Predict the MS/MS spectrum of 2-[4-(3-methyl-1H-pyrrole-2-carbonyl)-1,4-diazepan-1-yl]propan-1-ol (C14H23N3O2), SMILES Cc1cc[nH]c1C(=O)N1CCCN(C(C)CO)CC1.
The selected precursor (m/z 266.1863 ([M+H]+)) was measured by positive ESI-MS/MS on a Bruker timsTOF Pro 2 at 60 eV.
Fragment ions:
70.0655 / 9 = C4H8N+
73.0766 / 12
78.0337 / 7 = C5H4N+
80.0494 / 39 = C5H6N+
84.0810 / 26 = C5H10N+
86.0971 / 5 = C5H12N+
88.0756 / 39 = C4H10NO+
98.0842 / 10 = C5H10N2+
101.1074 / 33 = C5H13N2+
102.0916 / 34 = C5H12NO+
108.0445 / 100 = C6H6NO+
113.1076 / 5 = C6H13N2+
114.0903 / 7 = C6H12NO+
116.1076 / 22 = C6H14NO+
131.1180 / 7 = C6H15N2O+
159.1496 / 13 = C8H19N2O+
